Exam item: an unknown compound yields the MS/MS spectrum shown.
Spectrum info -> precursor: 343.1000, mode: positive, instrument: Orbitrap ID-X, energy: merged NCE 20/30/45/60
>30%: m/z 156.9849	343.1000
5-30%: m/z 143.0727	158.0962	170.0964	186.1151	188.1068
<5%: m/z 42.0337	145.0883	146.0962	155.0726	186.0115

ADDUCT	[M+H]+
NEUTRAL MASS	342.0935
FRAGMENTS	170.0964 C12H12N+, 158.0962 C11H12N+, 156.9849 C7H3ClFO+
FORMULA	C19H16ClFN2O
RDBE	12
GROUPS	amide; benzene ring; indole; aryl fluoride; aryl chloride
SMILES	Cn1cc2c3c(cccc31)CN(C(=O)c1cc(F)ccc1Cl)CC2
NAME	(2-CHLORO-5-FLUOROPHENYL)(1-METHYL-1,3,4,6-TETRAHYDRO-5H-AZEPINO[5,4,3-CD]INDOL-5-YL)METHANONE
